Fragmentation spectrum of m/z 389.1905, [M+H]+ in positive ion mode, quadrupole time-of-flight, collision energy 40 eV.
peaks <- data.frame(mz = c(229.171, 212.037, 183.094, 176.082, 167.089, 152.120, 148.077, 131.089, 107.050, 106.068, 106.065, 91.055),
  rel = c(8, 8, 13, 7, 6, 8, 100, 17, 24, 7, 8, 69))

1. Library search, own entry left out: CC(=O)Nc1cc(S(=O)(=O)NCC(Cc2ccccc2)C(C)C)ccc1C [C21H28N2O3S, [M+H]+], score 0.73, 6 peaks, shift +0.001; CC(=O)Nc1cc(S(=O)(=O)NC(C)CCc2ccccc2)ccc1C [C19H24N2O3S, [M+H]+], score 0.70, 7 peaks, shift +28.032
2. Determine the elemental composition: C21H28N2O3S
3. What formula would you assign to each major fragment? 212.037 C9H10NO3S+, 148.077 C9H10NO+, 91.055 C7H7+
4. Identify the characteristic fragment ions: 91.055 = benzyl/tropylium
5. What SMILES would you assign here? CCCC(CCc1ccccc1)NS(=O)(=O)c1ccc(C)c(NC(C)=O)c1
